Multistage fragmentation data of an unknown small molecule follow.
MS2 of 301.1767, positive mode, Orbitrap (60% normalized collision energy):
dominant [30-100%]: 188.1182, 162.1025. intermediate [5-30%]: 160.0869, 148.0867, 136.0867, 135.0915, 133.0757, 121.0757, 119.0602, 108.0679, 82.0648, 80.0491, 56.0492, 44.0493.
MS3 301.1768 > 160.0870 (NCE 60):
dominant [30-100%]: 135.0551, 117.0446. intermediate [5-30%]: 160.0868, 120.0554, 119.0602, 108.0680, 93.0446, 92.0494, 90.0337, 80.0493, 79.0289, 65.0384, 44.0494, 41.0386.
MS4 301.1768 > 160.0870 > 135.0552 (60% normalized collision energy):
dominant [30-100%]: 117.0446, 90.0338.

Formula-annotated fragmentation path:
C15H21N6O+ -(C6H11N3O)-> C9H10N3+
Adduct: [M+H]+
Formula: C15H20N6O
Smiles: Cc1nc(CN2CCN(c3ccc(C4CC4)nn3)CC2)no1
